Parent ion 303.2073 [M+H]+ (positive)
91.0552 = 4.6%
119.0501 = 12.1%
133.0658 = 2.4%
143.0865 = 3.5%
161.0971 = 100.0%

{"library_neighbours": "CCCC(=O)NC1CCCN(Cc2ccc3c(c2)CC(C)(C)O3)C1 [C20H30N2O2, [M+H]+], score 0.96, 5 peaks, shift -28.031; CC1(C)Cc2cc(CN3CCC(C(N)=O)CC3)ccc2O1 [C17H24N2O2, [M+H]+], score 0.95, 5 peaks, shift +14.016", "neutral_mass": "302.1994", "formula": "C18H26N2O2", "precursor_ion": "C18H27N2O2+", "diagnostic_ions": "91.0552 = benzyl/tropylium", "smiles": "CC(=O)NC1CCN(Cc2ccc3c(c2)CC(C)(C)O3)CC1", "instrument": "Bruker timsTOF Pro 2", "collision_energy": "40 eV", "ccs": "178.4"}
